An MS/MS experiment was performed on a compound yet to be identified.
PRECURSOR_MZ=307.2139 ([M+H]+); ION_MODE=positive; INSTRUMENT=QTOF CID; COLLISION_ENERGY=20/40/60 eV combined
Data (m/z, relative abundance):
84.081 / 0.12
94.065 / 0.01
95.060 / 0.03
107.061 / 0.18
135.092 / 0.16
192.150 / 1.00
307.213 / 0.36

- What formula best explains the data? C16H26N4O2
- Best-matching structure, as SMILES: CC(C(=O)N1CCOCC1)N1CCC(c2cnn(C)c2)CC1
- Name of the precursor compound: 2-[4-(1-methyl-1H-pyrazol-4-yl)piperidin-1-yl]-1-(morpholin-4-yl)propan-1-one
